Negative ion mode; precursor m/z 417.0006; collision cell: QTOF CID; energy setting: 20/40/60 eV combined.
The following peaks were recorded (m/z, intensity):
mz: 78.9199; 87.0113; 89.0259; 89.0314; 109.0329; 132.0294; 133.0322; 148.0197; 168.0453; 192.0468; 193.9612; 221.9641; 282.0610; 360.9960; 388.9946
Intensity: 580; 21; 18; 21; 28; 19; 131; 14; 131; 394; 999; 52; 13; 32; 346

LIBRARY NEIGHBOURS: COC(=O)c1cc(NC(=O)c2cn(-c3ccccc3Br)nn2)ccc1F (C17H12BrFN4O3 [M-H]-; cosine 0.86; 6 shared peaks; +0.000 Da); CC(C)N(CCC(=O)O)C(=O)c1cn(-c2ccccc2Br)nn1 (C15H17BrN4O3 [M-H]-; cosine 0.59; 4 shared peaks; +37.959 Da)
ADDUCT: [M-H]-
NEUTRAL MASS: 418.0077
FORMULA: C17H12BrFN4O3
FRAGMENTS: 78.9199 Br-
DIAGNOSTIC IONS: 78.9199 = bromide
GROUPS: ester; amide; methoxy; benzene ring; aryl fluoride; aryl bromide
NAME: methyl 5-[1-(3-bromophenyl)-1H-1,2,3-triazole-4-amido]-2-fluorobenzoate
SMILES: COC(=O)c1cc(NC(=O)c2cn(-c3cccc(Br)c3)nn2)ccc1F
